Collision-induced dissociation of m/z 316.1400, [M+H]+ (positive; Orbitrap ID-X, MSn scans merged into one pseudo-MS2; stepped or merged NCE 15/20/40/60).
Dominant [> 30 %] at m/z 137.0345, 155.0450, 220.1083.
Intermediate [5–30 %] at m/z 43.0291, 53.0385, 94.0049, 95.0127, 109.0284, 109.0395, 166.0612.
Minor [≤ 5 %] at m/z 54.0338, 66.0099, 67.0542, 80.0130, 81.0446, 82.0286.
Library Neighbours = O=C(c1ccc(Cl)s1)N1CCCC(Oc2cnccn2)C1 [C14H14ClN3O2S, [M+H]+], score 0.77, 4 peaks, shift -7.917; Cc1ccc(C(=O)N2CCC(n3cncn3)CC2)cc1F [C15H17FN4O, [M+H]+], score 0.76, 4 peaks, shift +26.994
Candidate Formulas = C13H19F2N5S (-0.6 ppm), C15H17N5O3 (-1.3 ppm), C10H17F4N5O2 (+2.8 ppm), C12H26FNO3S2 (-3.5 ppm); 19 CHNOPSFCl formulas within 5 ppm
Formula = C15H17N5O3
Fragments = 220.1083 C11H14N3O2+; 137.0345 C6H5N2O2+; 53.0385 C4H5+
Smiles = Cn1nc(C(=O)N2CCCC(Oc3cccnn3)C2)ccc1=O
